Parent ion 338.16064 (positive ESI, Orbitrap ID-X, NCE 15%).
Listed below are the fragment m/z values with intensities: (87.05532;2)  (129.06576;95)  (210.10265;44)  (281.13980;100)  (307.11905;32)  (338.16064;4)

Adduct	[M+H]+
Formula	C18H19N5O2
Smiles	CNC(=O)NCCC(=O)Nc1ccc(-n2ncc3ccccc32)cc1
